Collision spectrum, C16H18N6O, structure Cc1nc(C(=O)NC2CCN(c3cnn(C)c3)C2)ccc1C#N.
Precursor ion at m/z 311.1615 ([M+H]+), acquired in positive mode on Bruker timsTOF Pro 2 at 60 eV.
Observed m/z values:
150.103 17
148.088 16
117.045 41
110.072 18
108.056 100
107.060 10
105.045 6
95.061 21
92.050 10
90.034 16
81.044 7
80.049 11
